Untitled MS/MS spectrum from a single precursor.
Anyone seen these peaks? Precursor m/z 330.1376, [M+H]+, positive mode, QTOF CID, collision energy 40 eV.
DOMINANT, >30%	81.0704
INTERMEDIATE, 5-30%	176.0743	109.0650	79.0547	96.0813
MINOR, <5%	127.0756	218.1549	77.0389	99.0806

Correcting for [M+H]+, the parent compound comes out at 330.1376 - 1.0073 = 329.1303 Da.
Formula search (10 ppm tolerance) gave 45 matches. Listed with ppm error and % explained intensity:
C14H21FN3O3P -0.4 ppm, 100%
C13H17F2N5O3 +1.1 ppm, 100%
C15H23NO5S +1.9 ppm, 100%
C16H19N5OS -2.2 ppm, 100%
C17H20N3O2P +3.1 ppm, 100%
NOTE: C15H23NO5S and C13H17F2N5O3 tie on coverage -> reporting C15H23NO5S (+1.9 ppm, RDBE 5)
Fragment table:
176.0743 C7H14NO2S+, loss of C8H10O3
127.0756 C7H11O2+, loss of C8H13NO3S
109.0650 C7H9O+, loss of C8H15NO4S
96.0813 C6H10N+, loss of C9H14O5S
81.0704 C6H9+, loss of C9H15NO5S
79.0547 C6H7+, loss of C9H17NO5S
Bond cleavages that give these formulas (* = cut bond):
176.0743 *N(CC=C)C1CCS(=O)(=O)C1
127.0756 *C1CCC(C(=O)O)CC1
81.0704 *C1CCC(*)CC1
79.0547 *C1CCC(*)CC1
The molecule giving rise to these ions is C=CCN(C(=O)C1CCC(C(=O)O)CC1)C1CCS(=O)(=O)C1 (C15H23NO5S).
Isomeric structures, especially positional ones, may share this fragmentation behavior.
